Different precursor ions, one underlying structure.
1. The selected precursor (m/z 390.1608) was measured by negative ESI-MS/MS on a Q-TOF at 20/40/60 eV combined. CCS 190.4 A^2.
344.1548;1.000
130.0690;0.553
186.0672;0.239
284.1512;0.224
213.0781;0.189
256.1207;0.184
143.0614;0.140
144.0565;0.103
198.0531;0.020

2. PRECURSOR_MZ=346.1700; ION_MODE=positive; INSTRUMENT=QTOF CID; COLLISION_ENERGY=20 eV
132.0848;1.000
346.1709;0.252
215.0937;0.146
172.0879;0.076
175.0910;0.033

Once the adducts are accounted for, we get 345.1626 from 390.1608 as [M+HCOO]-; 345.1627 from 346.1700 as [M+H]+.
Q: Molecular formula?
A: C17H23N5OS
Q: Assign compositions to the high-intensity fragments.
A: from the [M+H]+ precursor, 215.0937 C11H11N4O+, 175.0910 C7H15N2OS+, 172.0879 C10H10N3+, 132.0848 C6H14NS+
Q: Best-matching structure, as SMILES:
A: CC(NC(=O)N1CCSC(C)(C)C1)c1cccc(-n2cncn2)c1
